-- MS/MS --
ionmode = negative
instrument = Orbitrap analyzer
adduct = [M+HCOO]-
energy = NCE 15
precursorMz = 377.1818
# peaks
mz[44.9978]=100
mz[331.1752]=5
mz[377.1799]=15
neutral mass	332.1835
candidate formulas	C16H28O7 (+0.3 ppm), C15H26F2N4S (-3.1 ppm), C13H20N10O (+4.3 ppm), C9H26ClFN8O2 (-4.6 ppm), C9H25FN6O6 (+4.9 ppm); 16 CHNOPSFCl formulas within 5 ppm
formula	C16H28O7
fragments	331.1752 C16H27O7-; 44.9978 CHO2-
class	Fatty Acyls / Fatty acyl glycosides
np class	Terpenoids > Monoterpenoids
smiles	C=CC(C)(O)CCC=C(C)COC1OC(CO)C(O)C(O)C1O
name	Betulalbuside A
reported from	Viburnum orientale, Centella erecta, Centella asiatica, Viburnum lantana
